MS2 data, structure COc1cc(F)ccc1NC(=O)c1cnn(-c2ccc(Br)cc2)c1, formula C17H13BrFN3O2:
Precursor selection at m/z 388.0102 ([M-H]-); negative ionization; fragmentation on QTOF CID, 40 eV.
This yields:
[
78.919(30) Br-
125.030(14) C6H4FNO-
149.029(3) C8H4FNO-
152.016(84) C7H3FNO2-
164.052(3)
169.962(28)
193.962(18)
220.972(100) C9H6BrN2-
328.974(12)
371.980(7) C16H8BrFN3O2-
]
CCS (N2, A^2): 185.4
